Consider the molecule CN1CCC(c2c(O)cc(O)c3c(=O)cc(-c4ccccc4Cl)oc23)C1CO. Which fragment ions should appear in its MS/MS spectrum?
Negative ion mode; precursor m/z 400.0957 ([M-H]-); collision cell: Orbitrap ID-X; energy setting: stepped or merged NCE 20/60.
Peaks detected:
m_z = [178.087,313.026,400.094];
abundance = [2,18,100];
assignment = ["","C17H10ClO4-","C21H19ClNO5-"]
